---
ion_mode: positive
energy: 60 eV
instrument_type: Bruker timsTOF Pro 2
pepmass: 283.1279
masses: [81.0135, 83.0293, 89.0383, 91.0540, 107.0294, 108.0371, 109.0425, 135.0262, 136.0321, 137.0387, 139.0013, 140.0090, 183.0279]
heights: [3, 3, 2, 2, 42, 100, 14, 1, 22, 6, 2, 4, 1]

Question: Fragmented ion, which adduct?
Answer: [M+H]+
Question: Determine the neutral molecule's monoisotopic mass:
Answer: 282.1202
Question: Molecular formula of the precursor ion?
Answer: C14H20FN2OS+
Question: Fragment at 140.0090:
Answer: C7H5FS+
Question: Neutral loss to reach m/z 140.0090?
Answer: C7H15N2O
Question: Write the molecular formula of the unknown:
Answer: C14H19FN2OS
Question: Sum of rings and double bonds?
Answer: 6
Question: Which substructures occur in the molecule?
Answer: amide, primary amine, thioether, benzene ring, pyrrolidine, aryl fluoride
Question: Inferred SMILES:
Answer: CSCc1cc(C(=O)N2CCC(CN)C2)ccc1F
